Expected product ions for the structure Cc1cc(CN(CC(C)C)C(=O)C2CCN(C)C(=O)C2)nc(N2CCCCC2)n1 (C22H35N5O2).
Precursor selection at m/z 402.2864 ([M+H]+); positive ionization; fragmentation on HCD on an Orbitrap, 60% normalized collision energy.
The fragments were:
tall (over 30%): 140.0703; 112.0753; 44.0493
medium (5 to 30%): 205.1445; 178.1337; 84.0804; 263.2229; 219.1604; 122.0597; 55.0540; 190.1336; 94.0647
